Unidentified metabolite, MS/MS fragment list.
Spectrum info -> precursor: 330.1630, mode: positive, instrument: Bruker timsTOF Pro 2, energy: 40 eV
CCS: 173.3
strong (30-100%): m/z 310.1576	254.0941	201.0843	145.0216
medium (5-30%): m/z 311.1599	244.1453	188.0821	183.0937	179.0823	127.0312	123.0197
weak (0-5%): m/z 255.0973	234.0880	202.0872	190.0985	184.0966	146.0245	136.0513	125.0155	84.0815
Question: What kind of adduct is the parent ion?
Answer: [M+H]+
Question: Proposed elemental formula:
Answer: C15H21F2N3O3
Question: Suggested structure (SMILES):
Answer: CC(C)Cn1cc(C(F)F)c(C(=O)N2CCCC(C(=O)O)C2)n1
Question: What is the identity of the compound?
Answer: 1-[4-(difluoromethyl)-1-(2-methylpropyl)-1H-pyrazole-3-carbonyl]piperidine-3-carboxylic acid
